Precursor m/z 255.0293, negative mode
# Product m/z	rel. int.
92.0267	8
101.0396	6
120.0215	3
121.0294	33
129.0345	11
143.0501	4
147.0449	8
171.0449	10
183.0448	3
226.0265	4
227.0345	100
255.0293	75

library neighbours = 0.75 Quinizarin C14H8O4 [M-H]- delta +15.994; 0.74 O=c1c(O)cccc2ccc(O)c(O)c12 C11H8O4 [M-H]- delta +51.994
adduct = [M-H]-
neutral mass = 256.0372
candidate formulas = C12H10F2O2S (-1.5 ppm), C7H11ClF2N4S (+1.9 ppm), C14H8O5 (-2.3 ppm), C7H5FN6O4 (+3.7 ppm); 14 CHNOPSFCl formulas within 5 ppm
formula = C14H8O5
instrument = Orbitrap ID-X, MSn scans merged into one pseudo-MS2
collision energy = merged NCE 20/40/45/60
